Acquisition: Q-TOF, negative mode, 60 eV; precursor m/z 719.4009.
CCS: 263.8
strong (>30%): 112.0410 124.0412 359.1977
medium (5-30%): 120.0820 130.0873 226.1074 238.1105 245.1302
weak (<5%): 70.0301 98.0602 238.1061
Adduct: [2M-H]-
Formula: C20H28N2O4
Fragments: 359.1977 C20H27N2O4-, 245.1302 C14H17N2O2-, 238.1105 C12H16NO4-, 226.1074 C11H16NO4-, 130.0873 C6H12NO2-, 124.0412 C6H6NO2-, 120.0820 C8H10N-, 112.0410 C5H6NO2-
Smiles: OC(=O)C(CCC)CNC(=O)C1CCC(=O)N(c2ccc(C)c(C)c2)C1
